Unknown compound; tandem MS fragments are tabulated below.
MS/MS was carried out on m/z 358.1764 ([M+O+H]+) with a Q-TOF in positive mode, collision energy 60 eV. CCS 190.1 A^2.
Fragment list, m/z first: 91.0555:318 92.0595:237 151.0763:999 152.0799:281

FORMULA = C19H23N3O3
GROUPS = amide, methoxy, tertiary amine, benzene ring, pyridine, pyrrolidine
SMILES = COc1cc(CN2CCC(NC(=O)c3cccnc3)C2)cc(OC)c1
